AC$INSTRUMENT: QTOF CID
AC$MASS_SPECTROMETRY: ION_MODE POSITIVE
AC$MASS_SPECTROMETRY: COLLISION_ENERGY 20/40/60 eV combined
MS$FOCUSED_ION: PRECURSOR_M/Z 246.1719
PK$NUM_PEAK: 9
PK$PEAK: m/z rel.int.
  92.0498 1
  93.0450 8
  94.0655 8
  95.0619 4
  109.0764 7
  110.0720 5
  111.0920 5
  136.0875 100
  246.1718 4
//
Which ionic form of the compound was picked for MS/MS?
[M+H]+
Give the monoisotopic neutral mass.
245.1640
Which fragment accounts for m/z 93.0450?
C5H5N2+
Which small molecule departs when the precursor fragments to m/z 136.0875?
C6H10N2
Composition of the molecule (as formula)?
C13H19N5
Double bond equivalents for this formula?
7
Suggested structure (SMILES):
Cc1cnc(NCCn2ccnc2C(C)C)nc1
Give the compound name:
5-methyl-N-{2-[2-(propan-2-yl)-1H-imidazol-1-yl]ethyl}pyrimidin-2-amine
